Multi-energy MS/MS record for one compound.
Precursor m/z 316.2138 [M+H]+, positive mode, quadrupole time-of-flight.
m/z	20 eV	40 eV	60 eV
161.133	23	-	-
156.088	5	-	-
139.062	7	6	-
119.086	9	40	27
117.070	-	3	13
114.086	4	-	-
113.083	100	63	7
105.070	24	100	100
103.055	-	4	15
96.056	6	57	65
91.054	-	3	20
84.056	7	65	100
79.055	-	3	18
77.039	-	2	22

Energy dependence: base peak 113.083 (C4H9N4+) at low CE -> 105.070 (C8H9+) at high CE.
Q: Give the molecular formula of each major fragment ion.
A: 161.133 C12H17+, 113.083 C4H9N4+, 105.070 C8H9+, 103.055 C8H7+, 96.056 C4H6N3+, 91.054 C7H7+, 84.056 C3H6N3+, 79.055 C6H7+
Q: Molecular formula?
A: C17H25N5O
Q: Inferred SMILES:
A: Cc1ccccc1C(NC(=O)NCc1ncnn1C)C(C)(C)C
